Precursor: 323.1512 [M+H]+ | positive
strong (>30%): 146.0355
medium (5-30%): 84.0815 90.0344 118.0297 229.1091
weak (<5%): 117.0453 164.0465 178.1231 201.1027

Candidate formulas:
C15H19FN4O3 (-0.6 ppm), C18H18N4O2 (+2.9 ppm), C14H24ClFN2O3 (-6.3 ppm), C13H16F2N8 (-8.3 ppm), C16H28Cl2O2 (-8.4 ppm); 38 CHNOPSFCl formulas within 10 ppm
Composition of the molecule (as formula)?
C18H18N4O2
Connectivity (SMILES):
O=C(c1cccc2nn[nH]c12)N1CCCC1COc1ccccc1
MS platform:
Bruker timsTOF Pro 2
Which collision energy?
40 eV
CCS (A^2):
176.1
